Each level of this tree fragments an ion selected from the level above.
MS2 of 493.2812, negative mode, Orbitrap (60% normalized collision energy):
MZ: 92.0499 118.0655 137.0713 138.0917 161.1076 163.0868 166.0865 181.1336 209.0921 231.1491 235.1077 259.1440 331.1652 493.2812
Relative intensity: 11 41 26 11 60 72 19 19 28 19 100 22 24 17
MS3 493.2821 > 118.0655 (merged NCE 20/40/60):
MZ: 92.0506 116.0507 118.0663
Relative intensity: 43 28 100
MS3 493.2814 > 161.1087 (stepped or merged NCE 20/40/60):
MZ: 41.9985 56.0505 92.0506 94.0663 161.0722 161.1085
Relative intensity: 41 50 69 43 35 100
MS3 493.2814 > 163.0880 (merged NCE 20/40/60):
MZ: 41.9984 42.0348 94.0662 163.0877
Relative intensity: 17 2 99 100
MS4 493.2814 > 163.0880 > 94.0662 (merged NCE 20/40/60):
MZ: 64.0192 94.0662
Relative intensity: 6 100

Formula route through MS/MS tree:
C28H37N4O4- -(C20H29N3O4)-> C8H8N-
C28H37N4O4- -(C18H24N2O4)-> C10H13N2-
C28H37N4O4- -(C19H26N2O3)-> C9H11N2O- -(C3H3NO)-> C6H8N-
- Give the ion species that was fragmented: [M-H]-
- Which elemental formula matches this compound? C28H38N4O4
- Putative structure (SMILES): CCOC(=O)c1c(C)[nH]c(C(=O)N2CCC(C(C)C(=O)N3CCN(c4ccccc4)CC3)CC2)c1C
